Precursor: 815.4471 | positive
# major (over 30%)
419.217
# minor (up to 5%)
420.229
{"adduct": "[2M+Na]+", "formula": "C21H28N6O2", "instrument": "Bruker timsTOF Pro 2", "collision_energy": "40 eV", "ccs": "288.6"}
